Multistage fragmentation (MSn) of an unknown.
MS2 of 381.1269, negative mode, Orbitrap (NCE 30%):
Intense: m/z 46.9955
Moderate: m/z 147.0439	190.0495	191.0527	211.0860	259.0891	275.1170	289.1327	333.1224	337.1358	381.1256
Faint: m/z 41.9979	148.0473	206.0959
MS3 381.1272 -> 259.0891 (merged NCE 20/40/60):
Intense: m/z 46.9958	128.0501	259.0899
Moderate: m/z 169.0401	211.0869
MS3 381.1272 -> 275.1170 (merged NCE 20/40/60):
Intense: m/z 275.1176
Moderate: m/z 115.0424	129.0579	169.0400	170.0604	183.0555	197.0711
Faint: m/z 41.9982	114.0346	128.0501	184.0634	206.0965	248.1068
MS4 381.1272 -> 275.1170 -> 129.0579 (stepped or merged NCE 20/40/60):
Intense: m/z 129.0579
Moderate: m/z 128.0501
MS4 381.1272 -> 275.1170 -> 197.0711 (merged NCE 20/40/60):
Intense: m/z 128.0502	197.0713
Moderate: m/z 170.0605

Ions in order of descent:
C21H21N2O3S- -(C4H10O2S)-> C17H11N2O-
C21H21N2O3S- -(C3H6O2S)-> C18H15N2O- -(C9H8NO)-> C9H7N-
C21H21N2O3S- -(C3H6O2S)-> C18H15N2O- -(C6H6)-> C12H9N2O-
1. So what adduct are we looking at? [M-H]-
2. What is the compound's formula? C21H22N2O3S
3. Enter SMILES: OC(=O)C(CCSC)NC(=O)c1ccc2ccn(Cc3ccccc3)c2c1
